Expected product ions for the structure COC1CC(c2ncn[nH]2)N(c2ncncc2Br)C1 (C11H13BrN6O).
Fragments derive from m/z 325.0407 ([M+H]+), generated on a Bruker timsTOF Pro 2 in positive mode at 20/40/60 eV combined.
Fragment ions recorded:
MAJOR (above 30% of base peak): m/z 136.0510, 229.9923, 325.0413
MODERATE (5-30%): m/z 120.0559, 197.9661, 245.1147
Collision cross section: 160.7
